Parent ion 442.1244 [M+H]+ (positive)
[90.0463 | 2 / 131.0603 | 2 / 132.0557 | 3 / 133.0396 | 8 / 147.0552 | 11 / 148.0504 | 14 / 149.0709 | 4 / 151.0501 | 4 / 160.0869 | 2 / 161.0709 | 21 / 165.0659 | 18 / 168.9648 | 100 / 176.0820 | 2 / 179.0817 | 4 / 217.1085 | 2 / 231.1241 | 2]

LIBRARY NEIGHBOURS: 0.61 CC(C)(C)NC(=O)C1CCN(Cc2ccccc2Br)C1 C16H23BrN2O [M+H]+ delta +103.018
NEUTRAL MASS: 441.1164
FORMULA: C21H24BrN5O
PRECURSOR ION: C21H25BrN5O+
FRAGMENTS: 168.9648 C7H6Br+, 148.0504 C7H6N3O+, 132.0557 C7H6N3+
RDBE: 12
SMILES: CCc1noc(-c2cccnc2N2CCCN(Cc3ccc(Br)cc3)CC2)n1
NAME: 1-[(4-BROMOPHENYL)METHYL]-4-[3-(3-ETHYL-1,2,4-OXADIAZOL-5-YL)PYRIDIN-2-YL]-1,4-DIAZEPANE
INSTRUMENT: Orbitrap ID-X
COLLISION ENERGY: 60% (normalized)
